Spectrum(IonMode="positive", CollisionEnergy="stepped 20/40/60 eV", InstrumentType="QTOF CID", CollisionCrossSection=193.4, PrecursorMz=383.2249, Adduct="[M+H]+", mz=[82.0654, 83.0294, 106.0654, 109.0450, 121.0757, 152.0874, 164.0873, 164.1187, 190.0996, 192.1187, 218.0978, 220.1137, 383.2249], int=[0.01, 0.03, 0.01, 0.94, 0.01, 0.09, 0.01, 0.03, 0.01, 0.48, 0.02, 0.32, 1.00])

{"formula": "C22H27FN4O", "smiles": "O=C(C1CCCN(Cc2cccc(F)c2)C1)N1CCNCC1c1cccnc1"}
